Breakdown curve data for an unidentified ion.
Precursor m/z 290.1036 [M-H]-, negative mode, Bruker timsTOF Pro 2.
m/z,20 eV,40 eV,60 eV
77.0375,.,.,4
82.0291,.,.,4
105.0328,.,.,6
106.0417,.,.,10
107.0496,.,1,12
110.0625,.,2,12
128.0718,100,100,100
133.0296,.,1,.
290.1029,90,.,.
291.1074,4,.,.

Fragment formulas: 128.0718 C6H10NO2-, 110.0625 C6H8NO-, 107.0496 C7H7O-
Which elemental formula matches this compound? C15H17NO5
Report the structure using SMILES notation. O=C(Cc1ccc2c(c1)OCO2)NC1CCC(C(=O)O)C1
